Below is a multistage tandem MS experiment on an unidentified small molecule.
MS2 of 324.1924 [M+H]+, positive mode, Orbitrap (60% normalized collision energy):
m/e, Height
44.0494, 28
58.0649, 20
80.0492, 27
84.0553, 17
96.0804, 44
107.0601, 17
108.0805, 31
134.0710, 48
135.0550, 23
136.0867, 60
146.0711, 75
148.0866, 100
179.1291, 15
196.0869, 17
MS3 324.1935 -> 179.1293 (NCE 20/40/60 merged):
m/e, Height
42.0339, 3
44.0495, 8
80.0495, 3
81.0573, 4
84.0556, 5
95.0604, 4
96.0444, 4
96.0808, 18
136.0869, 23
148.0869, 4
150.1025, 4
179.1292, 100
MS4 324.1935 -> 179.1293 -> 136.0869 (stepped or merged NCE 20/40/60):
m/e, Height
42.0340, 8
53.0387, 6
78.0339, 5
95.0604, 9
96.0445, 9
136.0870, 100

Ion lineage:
C17H22N7+ -(C8H7N3)-> C9H15N4+ -(C2H5N)-> C7H10N3+
What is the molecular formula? C17H21N7
Annotated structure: Cc1nc(C2CN(C)CC23CN(c2ccc(C#N)c(C)n2)C3)n[nH]1
Compound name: 2-methyl-6-[6-methyl-8-(5-methyl-4H-1,2,4-triazol-3-yl)-2,6-diazaspiro[3.4]octan-2-yl]pyridine-3-carbonitrile
